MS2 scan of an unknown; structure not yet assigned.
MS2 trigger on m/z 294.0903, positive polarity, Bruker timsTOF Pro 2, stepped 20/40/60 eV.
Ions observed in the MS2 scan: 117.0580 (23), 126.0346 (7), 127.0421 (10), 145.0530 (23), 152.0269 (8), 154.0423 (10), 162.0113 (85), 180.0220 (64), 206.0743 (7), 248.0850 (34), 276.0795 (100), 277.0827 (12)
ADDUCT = [M+H]+
FORMULA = C15H16ClNO3
GROUPS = carboxylic acid, amide, benzene ring, aryl chloride
SMILES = O=C(CC1(C(=O)O)CCC1)N1CCc2ccc(Cl)cc21
